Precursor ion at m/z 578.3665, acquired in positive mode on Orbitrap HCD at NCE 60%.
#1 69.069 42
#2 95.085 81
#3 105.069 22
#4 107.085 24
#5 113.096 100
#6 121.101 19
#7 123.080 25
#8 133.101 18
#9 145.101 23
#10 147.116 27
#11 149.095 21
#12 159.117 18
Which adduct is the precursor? [M+NH4]+
Formula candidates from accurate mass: C26H52ClF2N2O4P (+1.0 ppm), C21H41F5N10O2 (-1.3 ppm), C32H48O8 (-4.0 ppm); 111 CHNOPSFCl formulas within 5 ppm
Give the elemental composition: C32H48O8
Diagnostic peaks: 69.069 = prenyl cation
Calculate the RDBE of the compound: 9
npclassifier: Terpenoids; Triterpenoids; Cucurbitane triterpenoids
What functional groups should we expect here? ester, ketone, alcohol, steroid-type tetracycle
SMILES: CC(=O)OC(C)(C)CCC(=O)C(C)(O)C1C(O)CC2(C)C3CC=C4C(CC(O)C(=O)C4(C)C)C3(C)C(=O)CC12C
What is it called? Dihydrocucurbitacin b
Family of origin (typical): Cucurbitaceae
